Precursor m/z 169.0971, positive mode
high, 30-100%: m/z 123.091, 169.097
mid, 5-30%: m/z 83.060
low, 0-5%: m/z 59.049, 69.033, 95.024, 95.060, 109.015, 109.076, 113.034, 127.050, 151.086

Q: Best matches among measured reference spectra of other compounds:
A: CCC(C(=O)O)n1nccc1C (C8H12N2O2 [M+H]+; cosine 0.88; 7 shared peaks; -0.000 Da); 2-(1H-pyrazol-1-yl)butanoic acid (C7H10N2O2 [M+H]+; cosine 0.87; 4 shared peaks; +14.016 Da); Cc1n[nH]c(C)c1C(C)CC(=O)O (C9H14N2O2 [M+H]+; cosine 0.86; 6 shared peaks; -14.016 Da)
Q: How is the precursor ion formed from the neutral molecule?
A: [M+H]+
Q: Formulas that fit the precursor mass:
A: C8H12N2O2 (-0.3 ppm)
Q: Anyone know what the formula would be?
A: C8H12N2O2
Q: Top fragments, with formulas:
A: 123.091 C7H11N2+; 95.060 C5H7N2+; 83.060 C4H7N2+
Q: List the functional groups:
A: carboxylic acid; pyrazole
Q: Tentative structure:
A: Cn1cc(C(C)(C)C(=O)O)cn1
Q: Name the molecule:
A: 2-methyl-2-(1-methyl-1H-pyrazol-4-yl)propanoic acid
Q: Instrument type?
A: Orbitrap ID-X
Q: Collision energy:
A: 20% (normalized)
